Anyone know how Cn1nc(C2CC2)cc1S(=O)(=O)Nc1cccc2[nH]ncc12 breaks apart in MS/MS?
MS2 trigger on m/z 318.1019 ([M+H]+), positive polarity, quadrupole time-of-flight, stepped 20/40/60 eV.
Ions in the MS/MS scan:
<pre>
(80.0507,127)
(81.0583,94)
(105.0467,152)
(132.0568,172) "C7H6N3+"
(133.0644,276)
(187.0547,223) "C7H11N2O2S+"
(254.1408,158)
(318.1028,999) "C14H16N5O2S+"
</pre>
CCS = 169.2
